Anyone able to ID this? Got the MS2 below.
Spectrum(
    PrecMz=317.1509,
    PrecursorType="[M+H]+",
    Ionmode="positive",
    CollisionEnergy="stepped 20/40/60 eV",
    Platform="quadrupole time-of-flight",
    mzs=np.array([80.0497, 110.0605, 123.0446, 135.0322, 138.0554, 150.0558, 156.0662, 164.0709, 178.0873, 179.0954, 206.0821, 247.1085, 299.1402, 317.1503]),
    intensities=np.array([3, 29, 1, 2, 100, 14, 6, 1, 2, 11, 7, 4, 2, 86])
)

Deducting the [M+H]+ adduct from the precursor gives 317.1509 - 1.0073 = 316.1436 Da.
Tolerance 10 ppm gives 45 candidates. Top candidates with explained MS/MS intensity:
C10H20N8O2S +2.0 ppm, 100%
C17H20N2O4 +4.2 ppm, 100%
C12H21ClN6O2 +6.9 ppm, 97%
C11H21N6O3P +7.4 ppm, 100%
Tie-break: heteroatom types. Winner C17H20N2O4 (+4.2 ppm, RDBE 9); runner-up C10H20N8O2S needs more element kinds.
Product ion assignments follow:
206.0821 C11H12NO3+, loss of C6H9NO
179.0954 C10H13NO2+, loss of C7H8NO2
150.0558 C8H8NO2+, loss of C9H13NO2
138.0554 C7H8NO2+, loss of C10H13NO2
110.0605 C6H8NO+, loss of C11H13NO3
Match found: C17H20N2O4 / CCCc1nc(C(=O)N2CC(C)Oc3ccc(OC)cc32)co1
